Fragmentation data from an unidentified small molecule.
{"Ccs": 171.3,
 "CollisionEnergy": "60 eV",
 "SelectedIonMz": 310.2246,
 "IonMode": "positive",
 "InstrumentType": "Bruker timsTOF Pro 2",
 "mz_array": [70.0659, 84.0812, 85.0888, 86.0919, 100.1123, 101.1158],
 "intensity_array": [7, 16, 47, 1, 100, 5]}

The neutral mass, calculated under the [M+H]+ assumption, is 310.2246 - 1.0073 = 309.2173 Da.
Accurate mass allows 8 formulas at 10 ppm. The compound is C15H27N5O2 (+2.7 ppm, 5 rings plus double bonds).
Consistent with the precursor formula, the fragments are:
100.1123 C6H14N+, loss of C9H14N4O2
85.0888 C5H11N+, loss of C10H17N4O2
84.0812 C5H10N+, loss of C10H18N4O2
70.0659 C4H8N+, loss of C11H20N4O2
The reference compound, C1CN(C(=O)C(C(C)C)N(C)C)CC(c2nc(C)no2)N1C, has the formula C15H27N5O2.
